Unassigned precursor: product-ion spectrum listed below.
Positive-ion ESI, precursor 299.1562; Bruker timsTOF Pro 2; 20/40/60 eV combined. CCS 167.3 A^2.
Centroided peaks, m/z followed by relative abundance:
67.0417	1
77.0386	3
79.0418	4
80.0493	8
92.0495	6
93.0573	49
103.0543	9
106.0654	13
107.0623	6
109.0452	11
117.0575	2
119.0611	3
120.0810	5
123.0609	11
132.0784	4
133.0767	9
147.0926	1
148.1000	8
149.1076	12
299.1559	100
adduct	[M+H]+
formula	C18H19FN2O
name	N-cyclopropyl-3-(2-fluorophenyl)-N-[(pyridin-4-yl)methyl]propanamide
smiles	O=C(CCc1ccccc1F)N(Cc1ccncc1)C1CC1
